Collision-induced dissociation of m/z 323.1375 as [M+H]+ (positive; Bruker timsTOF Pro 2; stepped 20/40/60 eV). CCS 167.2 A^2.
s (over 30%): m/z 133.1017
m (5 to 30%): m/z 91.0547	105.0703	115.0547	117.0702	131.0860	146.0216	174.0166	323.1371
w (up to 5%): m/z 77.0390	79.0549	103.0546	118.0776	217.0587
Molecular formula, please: C17H17F3N2O. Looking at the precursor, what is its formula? C17H18F3N2O+. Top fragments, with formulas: 133.1017 C10H13+, 131.0860 C10H11+, 117.0702 C9H9+, 105.0703 C8H9+, 91.0547 C7H7+. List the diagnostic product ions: 91.0547 = benzyl/tropylium; 77.0390 = phenyl. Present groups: amide; benzene ring; pyridine; trifluoromethyl. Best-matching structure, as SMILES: Cc1cccc(C)c1CCNC(=O)c1cccnc1C(F)(F)F. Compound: N-[2-(2,6-dimethylphenyl)ethyl]-2-(trifluoromethyl)pyridine-3-carboxamide.
